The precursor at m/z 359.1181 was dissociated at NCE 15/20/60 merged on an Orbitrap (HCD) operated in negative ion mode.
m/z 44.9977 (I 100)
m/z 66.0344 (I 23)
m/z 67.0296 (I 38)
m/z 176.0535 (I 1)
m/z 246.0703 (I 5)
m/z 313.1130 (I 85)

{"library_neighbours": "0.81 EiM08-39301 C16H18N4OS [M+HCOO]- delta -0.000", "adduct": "[M+HCOO]-", "neutral_mass": "314.1201", "formula": "C16H18N4OS", "fragments": "313.1130 C16H17N4OS-, 246.0703 C12H12N3OS-, 67.0296 C3H3N2-, 66.0344 C4H4N-", "neutral_losses": "CH2O2 (formic acid from the adduct) to 313.1130", "rdbe": "10", "groups": "amide, thiophene, pyrazole", "smiles": "O=C(CC(c1ccsc1)n1cccc1)NCCn1cccn1", "name": "N-[2-(1H-pyrazol-1-yl)ethyl]-3-(1H-pyrrol-1-yl)-3-(thiophen-3-yl)propanamide"}
